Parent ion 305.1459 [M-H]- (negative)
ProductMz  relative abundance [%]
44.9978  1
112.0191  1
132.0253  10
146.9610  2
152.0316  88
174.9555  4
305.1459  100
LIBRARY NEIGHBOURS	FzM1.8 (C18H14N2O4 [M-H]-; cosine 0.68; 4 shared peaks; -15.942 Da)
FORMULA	C17H20F2N2O
SMILES	CC1(C)CCC(NC(=O)c2cc3c(F)cc(F)cc3[nH]2)CC1
INSTRUMENT	Orbitrap ID-X
COLLISION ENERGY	NCE 20/45/60 merged
